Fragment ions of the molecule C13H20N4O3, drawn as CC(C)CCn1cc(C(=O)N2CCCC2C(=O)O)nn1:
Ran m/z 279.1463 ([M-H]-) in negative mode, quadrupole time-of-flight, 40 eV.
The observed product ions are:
110.0250,23% | 114.0555,100% | 134.0114,3% | 137.0716,5% | 138.0557,47% | 153.0428,3% | 191.0575,3% | 207.1507,5%
Ion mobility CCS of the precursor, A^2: 167.1
